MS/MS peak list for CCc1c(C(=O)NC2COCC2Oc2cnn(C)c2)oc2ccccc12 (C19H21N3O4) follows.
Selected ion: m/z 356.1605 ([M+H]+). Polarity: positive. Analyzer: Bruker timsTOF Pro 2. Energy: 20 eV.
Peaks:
[
(149.071,4)
(167.082,25)
(173.060,100)
(190.086,7)
(210.087,4)
(338.149,10)
(356.160,99)
]
